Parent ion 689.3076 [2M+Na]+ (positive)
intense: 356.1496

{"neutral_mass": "333.1590", "formula": "C19H19N5O", "precursor_ion": "C38H38N10NaO2+", "instrument": "Bruker timsTOF Pro 2", "collision_energy": "20 eV", "ccs": "259.4"}
